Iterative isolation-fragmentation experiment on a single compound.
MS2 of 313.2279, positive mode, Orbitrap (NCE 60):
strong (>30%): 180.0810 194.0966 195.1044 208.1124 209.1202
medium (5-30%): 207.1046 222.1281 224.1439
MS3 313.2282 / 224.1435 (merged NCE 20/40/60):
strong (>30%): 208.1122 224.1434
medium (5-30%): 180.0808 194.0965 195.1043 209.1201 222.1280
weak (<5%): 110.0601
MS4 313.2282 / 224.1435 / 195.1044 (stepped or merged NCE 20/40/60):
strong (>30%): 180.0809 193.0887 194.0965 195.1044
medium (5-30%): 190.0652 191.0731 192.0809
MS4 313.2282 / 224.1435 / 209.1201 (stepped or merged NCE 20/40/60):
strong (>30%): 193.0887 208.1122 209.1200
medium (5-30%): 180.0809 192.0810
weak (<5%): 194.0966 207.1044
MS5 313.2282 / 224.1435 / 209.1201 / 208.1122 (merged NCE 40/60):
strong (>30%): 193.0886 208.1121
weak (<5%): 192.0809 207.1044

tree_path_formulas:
C20H29N2O+, minus C4H11NO gives C16H18N+, minus C2H5 gives C14H13N+
C20H29N2O+, minus C4H11NO gives C16H18N+, minus CH3 gives C15H15N+, minus H gives C15H14N+
ADDUCT	[M+H]+
FORMULA	C20H28N2O
SMILES	CCc1cccc(CC)c1C(OCCN(C)C)c1ccncc1
